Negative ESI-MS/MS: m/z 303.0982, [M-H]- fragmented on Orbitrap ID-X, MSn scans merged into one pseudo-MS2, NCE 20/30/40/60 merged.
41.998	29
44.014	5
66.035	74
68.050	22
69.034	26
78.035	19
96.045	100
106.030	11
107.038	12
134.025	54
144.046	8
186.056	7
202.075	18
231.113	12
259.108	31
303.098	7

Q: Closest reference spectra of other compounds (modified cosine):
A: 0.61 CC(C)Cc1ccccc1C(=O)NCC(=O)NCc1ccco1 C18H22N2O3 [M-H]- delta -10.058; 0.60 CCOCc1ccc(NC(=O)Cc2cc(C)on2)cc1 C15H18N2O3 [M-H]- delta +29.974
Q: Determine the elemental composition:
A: C15H16N2O5
Q: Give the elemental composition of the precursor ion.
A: C15H15N2O5-
Q: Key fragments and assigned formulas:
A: 259.108 C14H15N2O3-, 202.075 C11H10N2O2-, 134.025 C7H4NO2-, 96.045 C5H6NO-, 78.035 C5H4N-, 68.050 C4H6N-, 66.035 C4H4N-, 41.998 CNO-
Q: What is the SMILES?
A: CCOc1ccc(NC(=O)CCc2ocnc2C(=O)O)cc1
